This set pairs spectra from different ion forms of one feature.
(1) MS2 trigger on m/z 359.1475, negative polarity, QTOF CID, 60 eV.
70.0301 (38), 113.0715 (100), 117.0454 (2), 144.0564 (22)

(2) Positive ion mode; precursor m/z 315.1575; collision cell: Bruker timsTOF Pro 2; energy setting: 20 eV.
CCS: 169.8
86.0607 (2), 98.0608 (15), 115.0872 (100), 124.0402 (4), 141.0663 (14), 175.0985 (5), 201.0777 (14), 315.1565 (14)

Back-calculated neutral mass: 314.1493 from 359.1475 as [M+HCOO]-; 314.1502 from 315.1575 as [M+H]+.
FORMULA: C15H18N6O2
FRAGMENTS: from the [M+H]+ precursor, 201.0777 C10H9N4O+; 175.0985 C9H11N4+; 141.0663 C6H9N2O2+; 115.0872 C5H11N2O+; 98.0608 C5H8NO+
SMILES: NC(=O)C1CCN(C(=O)NCc2ccnc(-n3cccn3)c2)C1
NAME: N1-{[2-(1H-pyrazol-1-yl)pyridin-4-yl]methyl}pyrrolidine-1,3-dicarboxamide
